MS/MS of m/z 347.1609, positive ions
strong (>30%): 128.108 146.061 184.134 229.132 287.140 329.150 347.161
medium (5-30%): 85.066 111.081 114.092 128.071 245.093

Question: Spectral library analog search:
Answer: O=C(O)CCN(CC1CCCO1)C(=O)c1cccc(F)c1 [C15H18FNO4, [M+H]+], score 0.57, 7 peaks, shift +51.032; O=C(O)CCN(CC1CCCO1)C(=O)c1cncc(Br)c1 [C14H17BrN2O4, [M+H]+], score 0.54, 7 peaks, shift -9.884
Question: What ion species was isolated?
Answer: [M+H]+
Question: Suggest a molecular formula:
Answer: C18H22N2O5
Question: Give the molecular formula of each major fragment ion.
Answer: 329.150 C18H21N2O4+, 287.140 C16H19N2O3+, 245.093 C13H13N2O3+, 184.134 C10H18NO2+, 146.061 C9H8NO+, 128.108 C7H14NO+, 128.071 C6H10NO2+, 114.092 C6H12NO+
Question: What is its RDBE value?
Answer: 9
Question: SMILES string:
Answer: CC(Oc1ccccc1C#N)C(=O)N(CCC(=O)O)CC1CCCO1
Question: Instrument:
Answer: Bruker timsTOF Pro 2
Question: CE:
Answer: 20/40/60 eV combined
Question: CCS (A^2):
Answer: 177.2
